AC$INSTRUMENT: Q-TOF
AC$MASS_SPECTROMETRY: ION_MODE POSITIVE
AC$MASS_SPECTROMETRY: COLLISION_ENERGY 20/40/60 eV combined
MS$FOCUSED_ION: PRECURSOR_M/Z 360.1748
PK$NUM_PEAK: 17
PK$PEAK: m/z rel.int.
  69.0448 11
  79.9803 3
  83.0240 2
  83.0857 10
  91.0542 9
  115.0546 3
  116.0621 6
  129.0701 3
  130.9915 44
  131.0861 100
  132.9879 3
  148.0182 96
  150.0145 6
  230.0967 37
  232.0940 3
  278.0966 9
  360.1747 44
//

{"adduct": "[M+H]+", "neutral_mass": "359.1667", "precursor_ion": "C19H26N3O2S+", "formula": "C19H25N3O2S", "rdbe": "9", "smiles": "Cc1ccc2c(c1)CCC2NS(=O)(=O)c1cnn(C2CCCCC2)c1"}
